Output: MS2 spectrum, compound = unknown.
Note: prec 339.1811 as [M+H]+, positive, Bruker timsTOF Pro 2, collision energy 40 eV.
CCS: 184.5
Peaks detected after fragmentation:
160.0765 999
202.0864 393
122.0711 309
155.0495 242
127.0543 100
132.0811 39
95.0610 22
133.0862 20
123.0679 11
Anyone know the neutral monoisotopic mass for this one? 338.1743
Predicted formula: C19H22N4O2
rdbe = 11
Which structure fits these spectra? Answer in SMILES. N(C)(C)Cc1nc(C(C)(C)NC(=O)c2ccc3ccccc3c2)no1
